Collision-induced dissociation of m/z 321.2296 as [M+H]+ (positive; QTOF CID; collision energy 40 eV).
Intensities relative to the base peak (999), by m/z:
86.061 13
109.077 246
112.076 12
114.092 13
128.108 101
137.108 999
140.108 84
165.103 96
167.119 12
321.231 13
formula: C17H28N4O2
smiles: CCn1nc(C)c(CC(=O)NCC2CN(C3CC3)CCO2)c1C
name: N-[(4-cyclopropylmorpholin-2-yl)methyl]-2-(1-ethyl-3,5-dimethyl-1H-pyrazol-4-yl)acetamide
